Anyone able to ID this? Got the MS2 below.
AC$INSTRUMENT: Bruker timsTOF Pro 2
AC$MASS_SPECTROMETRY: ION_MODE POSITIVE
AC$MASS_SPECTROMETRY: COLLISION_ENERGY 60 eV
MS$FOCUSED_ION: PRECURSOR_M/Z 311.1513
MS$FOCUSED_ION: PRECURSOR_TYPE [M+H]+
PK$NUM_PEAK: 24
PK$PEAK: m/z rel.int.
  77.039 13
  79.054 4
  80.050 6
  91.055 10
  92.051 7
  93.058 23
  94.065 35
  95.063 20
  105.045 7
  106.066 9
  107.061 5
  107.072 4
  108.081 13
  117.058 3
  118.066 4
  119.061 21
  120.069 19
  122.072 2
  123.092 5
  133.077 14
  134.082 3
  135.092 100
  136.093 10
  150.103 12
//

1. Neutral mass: 310.1430
2. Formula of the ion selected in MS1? C17H19N4O2+
3. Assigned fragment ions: 135.092 C8H11N2+, 94.065 C6H8N+, 93.058 C6H7N+
4. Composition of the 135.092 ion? C8H11N2+
5. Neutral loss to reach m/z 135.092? C9H8N2O2
6. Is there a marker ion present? 77.039 = phenyl
7. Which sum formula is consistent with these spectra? C17H18N4O2
8. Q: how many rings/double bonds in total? 11
9. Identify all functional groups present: amide, nitrile, benzene ring, pyrazole
10. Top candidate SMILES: Cn1ncc2c1CCCC2NC(=O)COc1ccccc1C#N
